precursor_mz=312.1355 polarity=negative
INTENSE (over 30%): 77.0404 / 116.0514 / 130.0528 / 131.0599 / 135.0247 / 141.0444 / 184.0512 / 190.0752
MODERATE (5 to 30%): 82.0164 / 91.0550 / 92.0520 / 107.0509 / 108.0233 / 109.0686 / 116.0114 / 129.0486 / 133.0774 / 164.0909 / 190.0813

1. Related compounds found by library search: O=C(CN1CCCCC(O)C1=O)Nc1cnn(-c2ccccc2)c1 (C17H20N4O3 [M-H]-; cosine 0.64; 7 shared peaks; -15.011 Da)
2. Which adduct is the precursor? [M-H]-
3. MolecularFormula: C17H19N3O3
4. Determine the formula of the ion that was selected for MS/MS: C17H18N3O3-
5. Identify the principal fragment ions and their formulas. 130.0528 C5H8NO3-, 109.0686 C7H9O-, 107.0509 C7H7O-, 92.0520 C6H6N-, 77.0404 C6H5-
6. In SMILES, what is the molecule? O=C(O)C1CCCC(C(=O)Nc2cnn(-c3ccccc3)c2)C1
7. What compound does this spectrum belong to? 3-[(1-phenyl-1H-pyrazol-4-yl)carbamoyl]cyclohexane-1-carboxylic acid
8. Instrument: Bruker timsTOF Pro 2
9. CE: 60 eV
10. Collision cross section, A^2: 180.4
